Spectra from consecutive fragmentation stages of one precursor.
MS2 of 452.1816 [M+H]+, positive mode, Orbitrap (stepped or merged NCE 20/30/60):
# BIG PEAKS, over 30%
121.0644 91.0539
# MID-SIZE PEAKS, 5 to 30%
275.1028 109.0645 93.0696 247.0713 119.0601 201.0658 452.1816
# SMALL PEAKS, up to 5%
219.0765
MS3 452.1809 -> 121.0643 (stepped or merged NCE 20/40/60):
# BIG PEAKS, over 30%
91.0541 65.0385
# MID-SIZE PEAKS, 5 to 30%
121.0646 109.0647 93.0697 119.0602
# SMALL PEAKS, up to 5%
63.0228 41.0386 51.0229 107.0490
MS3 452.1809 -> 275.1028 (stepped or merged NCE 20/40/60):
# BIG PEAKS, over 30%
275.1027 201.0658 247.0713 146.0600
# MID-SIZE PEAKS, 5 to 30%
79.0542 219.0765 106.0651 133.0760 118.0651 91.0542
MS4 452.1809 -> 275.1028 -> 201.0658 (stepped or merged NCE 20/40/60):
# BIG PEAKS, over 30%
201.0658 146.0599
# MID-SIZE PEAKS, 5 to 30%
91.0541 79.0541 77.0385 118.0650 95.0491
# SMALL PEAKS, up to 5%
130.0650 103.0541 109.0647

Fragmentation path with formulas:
C24H26N3O6+ -(C16H17N3O5)-> C8H9O+
C24H26N3O6+ -(C10H11NO2)-> C14H15N2O4+ -(C3H6O2)-> C11H9N2O2+
Neutral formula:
C24H25N3O6
Canonical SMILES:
CCOC(=O)c1nn(-c2ccc(C)cc2)c(=O)cc1OCC(=O)NCc1ccccc1OC
